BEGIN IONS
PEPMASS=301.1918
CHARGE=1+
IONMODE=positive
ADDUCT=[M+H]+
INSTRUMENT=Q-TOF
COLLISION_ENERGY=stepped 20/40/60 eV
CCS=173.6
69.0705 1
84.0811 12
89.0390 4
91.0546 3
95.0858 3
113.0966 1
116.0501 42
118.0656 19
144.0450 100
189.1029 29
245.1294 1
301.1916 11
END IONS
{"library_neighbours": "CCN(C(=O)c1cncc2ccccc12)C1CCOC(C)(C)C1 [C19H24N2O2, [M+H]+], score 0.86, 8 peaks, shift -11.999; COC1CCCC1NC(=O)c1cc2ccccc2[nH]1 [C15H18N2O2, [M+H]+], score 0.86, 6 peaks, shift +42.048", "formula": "C18H24N2O2", "groups": "amide, benzene ring, indole", "smiles": "CCN(C(=O)c1ccc2[nH]ccc2c1)C1CCOC(C)(C)C1"}
